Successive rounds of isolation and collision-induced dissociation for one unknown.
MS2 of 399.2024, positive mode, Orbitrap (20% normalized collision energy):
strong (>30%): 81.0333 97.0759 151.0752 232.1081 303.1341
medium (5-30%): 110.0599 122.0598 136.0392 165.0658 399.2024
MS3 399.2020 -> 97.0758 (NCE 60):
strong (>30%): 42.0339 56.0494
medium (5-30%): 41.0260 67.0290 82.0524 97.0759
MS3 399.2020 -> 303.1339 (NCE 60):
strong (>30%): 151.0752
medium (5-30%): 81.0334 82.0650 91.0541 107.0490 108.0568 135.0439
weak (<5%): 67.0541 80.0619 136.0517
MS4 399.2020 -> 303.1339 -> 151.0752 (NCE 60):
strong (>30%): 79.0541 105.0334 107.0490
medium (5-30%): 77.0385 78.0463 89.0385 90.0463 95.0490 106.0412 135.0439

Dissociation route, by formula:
C21H27N4O4+ -(C16H18N2O4)-> C5H9N2+
C21H27N4O4+ -(C5H8N2)-> C16H19N2O4+ -(C7H8N2O2)-> C9H11O2+
Question: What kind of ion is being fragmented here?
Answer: [M+H]+
Question: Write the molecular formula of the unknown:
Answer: C21H26N4O4
Question: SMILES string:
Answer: COc1ccc(CNC(=O)NCC(c2ccco2)n2nc(C)cc2C)cc1OC
